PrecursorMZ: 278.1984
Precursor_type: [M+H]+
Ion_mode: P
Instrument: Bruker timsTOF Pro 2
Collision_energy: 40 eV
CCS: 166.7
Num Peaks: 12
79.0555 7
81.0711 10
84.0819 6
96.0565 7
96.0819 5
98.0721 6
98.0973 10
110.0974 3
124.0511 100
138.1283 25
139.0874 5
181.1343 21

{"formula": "C14H23N5O", "groups": "tertiary amine; urea; piperidine; pyrazole", "smiles": "Cn1ccc(NC(=O)NCC2CCCCN2C2CC2)n1", "name": "1-[(1-cyclopropylpiperidin-2-yl)methyl]-3-(1-methyl-1H-pyrazol-3-yl)urea"}
